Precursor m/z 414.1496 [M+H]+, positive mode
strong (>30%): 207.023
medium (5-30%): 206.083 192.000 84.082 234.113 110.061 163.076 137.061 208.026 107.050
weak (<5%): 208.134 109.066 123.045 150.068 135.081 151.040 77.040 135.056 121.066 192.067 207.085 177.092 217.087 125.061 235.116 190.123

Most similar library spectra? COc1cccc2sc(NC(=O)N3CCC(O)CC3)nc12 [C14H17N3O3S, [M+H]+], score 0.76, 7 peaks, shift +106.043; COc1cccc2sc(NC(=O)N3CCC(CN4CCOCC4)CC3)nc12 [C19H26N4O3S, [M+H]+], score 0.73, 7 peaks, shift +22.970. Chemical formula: C21H23N3O4S. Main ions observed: 234.113 C13H16NO3+, 192.000 C8H4N2O2S+, 163.076 C10H11O2+, 110.061 C6H8NO+, 84.082 C5H10N+. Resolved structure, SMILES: COc1ccc(OC2CCN(C(=O)Nc3nc4c(OC)cccc4s3)CC2)cc1. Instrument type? Bruker timsTOF Pro 2. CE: 40 eV. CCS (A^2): 208.6.
